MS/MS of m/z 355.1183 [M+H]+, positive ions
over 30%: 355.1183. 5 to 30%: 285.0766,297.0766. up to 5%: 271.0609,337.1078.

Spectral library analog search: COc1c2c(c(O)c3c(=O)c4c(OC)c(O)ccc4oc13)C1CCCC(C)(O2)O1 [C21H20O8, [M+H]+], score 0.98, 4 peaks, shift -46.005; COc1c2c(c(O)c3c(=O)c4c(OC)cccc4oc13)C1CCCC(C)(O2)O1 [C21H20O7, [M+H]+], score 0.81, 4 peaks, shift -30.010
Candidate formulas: C14H24Cl2N2O4 (-0.8 ppm), C20H18O6 (+1.9 ppm), C10H16F2N6O6 (+3.1 ppm), C14H19FN6S2 (+3.8 ppm), C12H22F4O5S (-3.9 ppm); 47 CHNOPSFCl formulas within 5 ppm
Candidate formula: C20H18O6
Loss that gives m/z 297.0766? C3H6O
Sum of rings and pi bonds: 12
Likely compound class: Benzopyrans / 1-benzopyrans
Q: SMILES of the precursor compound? COc1cccc2oc3cc4c(c(O)c3c(=O)c12)C1CCCC(C)(O4)O1
What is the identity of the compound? Chaetoxanthone B
MS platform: Orbitrap ID-X
CE: 20% (normalized)
